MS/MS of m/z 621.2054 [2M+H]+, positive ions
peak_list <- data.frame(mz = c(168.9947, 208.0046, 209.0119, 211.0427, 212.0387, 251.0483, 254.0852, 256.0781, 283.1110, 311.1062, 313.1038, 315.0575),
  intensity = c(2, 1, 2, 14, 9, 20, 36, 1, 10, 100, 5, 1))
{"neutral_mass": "310.0987", "formula": "C14H18N2O4S", "fragments": "311.1062 C14H19N2O4S+, 283.1110 C13H19N2O3S+, 254.0852 C12H16NO3S+, 251.0483 C11H11N2O3S+, 211.0427 C10H11O3S+", "groups": "amide, lactam, sulfone, benzene ring, piperazine", "smiles": "CC(C)S(=O)(=O)c1ccc(C(=O)N2CCNC(=O)C2)cc1", "instrument": "Bruker timsTOF Pro 2", "collision_energy": "20/40/60 eV combined", "ccs": "229.4"}
